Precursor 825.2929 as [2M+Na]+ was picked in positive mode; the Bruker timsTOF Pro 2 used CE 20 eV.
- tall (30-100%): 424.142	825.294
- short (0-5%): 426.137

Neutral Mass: 401.1522
Formula: C19H23N5O3S
